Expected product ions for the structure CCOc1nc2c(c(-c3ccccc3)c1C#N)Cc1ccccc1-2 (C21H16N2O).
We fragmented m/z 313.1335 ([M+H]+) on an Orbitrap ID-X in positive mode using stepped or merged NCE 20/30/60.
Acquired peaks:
140.0484;0.02,205.0412;0.05,230.0964;0.03,240.0803;0.15,266.0835;0.20,267.0915;0.13,284.0942;0.08,285.1023;1.00,313.1336;0.16
